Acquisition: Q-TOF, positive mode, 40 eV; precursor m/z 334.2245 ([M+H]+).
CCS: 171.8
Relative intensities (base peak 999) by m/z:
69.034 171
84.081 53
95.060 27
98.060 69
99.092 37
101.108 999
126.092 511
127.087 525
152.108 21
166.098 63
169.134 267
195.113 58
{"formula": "C17H27N5O2", "smiles": "Cn1cc(CCCNC(=O)N2CCCN(C(=O)C3CC3)CC2)cn1"}
